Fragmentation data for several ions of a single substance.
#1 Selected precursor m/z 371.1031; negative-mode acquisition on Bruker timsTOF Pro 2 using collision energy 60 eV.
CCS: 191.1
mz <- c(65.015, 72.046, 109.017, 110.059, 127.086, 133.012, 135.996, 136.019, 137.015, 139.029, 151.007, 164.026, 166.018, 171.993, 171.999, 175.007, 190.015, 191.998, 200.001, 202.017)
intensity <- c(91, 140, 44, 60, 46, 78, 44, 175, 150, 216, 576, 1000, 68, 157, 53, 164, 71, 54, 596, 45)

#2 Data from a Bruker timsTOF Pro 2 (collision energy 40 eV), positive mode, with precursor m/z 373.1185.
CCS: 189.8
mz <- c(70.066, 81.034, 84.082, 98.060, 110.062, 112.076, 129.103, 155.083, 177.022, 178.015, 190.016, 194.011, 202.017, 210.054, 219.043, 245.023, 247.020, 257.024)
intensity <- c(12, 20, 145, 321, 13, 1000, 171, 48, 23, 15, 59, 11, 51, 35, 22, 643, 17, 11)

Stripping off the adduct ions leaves 372.1104 from 371.1031 as [M-H]-, 372.1112 from 373.1185 as [M+H]+.
Give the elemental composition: C17H17ClN6O2
Which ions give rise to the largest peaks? from the [M+H]+ precursor, 245.023 C11H6ClN4O+; 129.103 C6H13N2O+; 112.076 C6H10NO+; 98.060 C5H8NO+; 84.082 C5H10N+
Candidate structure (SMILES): CN(C(=O)Nc1ccn(-c2ccc(Cl)cc2C#N)n1)C1CC(C(N)=O)C1
